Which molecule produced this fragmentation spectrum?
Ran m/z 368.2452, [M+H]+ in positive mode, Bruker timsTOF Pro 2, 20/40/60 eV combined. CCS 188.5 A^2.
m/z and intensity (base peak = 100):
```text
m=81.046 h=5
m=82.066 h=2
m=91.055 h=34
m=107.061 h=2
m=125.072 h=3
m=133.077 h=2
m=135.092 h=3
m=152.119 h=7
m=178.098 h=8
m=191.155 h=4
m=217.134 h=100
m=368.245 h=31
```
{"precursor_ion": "C21H30N5O+", "fragments": "217.134 C13H17N2O+; 178.098 C9H12N3O+; 91.055 C7H7+", "formula": "C21H29N5O", "smiles": "O=C(NCC1CCN(Cc2ccccc2)C1)N1CCCCC1c1cn[nH]c1", "name": "N-[(1-benzylpyrrolidin-3-yl)methyl]-2-(1H-pyrazol-4-yl)piperidine-1-carboxamide"}
